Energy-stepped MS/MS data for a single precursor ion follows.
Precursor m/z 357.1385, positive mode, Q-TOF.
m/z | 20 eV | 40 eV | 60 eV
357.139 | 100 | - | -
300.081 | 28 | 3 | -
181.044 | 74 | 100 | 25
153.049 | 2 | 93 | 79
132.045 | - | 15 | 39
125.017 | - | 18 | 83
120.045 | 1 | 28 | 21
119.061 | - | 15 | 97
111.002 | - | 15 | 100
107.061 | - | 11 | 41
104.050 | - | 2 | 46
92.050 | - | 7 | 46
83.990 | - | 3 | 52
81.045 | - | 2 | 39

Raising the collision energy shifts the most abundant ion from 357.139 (C18H21N4O2S+) to 111.002 (C4H3N2S+).
Question: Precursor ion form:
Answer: [M+H]+
Question: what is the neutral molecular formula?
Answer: C18H20N4O2S
Question: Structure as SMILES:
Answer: O=C(CSc1nccn1C1CC1)Nc1cccc(C(=O)NC2CC2)c1
